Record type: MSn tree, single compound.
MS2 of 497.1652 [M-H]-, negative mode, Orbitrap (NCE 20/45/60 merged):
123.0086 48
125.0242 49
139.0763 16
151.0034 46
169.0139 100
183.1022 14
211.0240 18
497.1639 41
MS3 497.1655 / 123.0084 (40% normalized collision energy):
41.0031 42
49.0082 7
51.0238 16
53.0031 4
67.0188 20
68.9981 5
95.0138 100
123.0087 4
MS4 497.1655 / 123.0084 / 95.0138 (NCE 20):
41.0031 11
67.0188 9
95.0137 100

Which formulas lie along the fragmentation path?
C23H29O12-, minus C17H26O9 gives C6H3O3-, minus CO gives C5H3O2-
Formula:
C23H30O12
What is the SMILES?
CC(C)(O)C1CC=C(C(=O)OCC2OC(Oc3c(O)cc(C(=O)O)cc3O)C(O)C(O)C2O)CC1
Characteristic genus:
Eucalyptus
